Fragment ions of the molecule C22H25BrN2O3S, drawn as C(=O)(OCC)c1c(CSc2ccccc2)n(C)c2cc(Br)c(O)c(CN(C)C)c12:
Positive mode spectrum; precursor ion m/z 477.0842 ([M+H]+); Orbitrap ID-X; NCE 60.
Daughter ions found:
**intense [>30%]** 96.044, 250.995, 278.990, 293.977
**moderate [5-30%]** 46.065, 152.107, 172.076, 187.063, 215.058, 222.999, 235.971, 249.987, 263.966, 265.982, 276.974
